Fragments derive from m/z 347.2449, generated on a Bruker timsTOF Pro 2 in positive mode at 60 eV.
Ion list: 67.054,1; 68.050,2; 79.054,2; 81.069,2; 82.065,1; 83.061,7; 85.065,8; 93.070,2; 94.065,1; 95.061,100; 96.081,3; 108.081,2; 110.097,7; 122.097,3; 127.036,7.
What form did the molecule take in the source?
[M+H]+
Give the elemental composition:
C19H30N4O2
What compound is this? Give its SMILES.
Cn1ccnc1CN(C(=O)CC1CCCCO1)C1CC12CCNCC2
